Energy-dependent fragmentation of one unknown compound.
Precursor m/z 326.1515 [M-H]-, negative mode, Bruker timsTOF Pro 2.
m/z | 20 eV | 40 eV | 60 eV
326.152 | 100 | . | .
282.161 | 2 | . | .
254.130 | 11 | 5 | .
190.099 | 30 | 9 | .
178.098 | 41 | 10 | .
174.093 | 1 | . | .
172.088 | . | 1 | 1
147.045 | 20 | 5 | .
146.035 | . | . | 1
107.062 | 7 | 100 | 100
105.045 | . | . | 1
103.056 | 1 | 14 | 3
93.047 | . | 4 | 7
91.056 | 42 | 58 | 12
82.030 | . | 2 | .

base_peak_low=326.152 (C18H20N3O3-); base_peak_high=107.062 (C6H7N2-)
Peak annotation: 254.130 C15H16N3O-; 190.099 C10H12N3O-; 178.098 C9H12N3O-; 147.045 C9H7O2-; 107.062 C6H7N2-; 103.056 C8H7-; 91.056 C7H7-. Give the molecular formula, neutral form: C18H21N3O3. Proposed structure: CCN(C(=O)c1cnc2n1CCC2)C(Cc1ccccc1)C(=O)O.
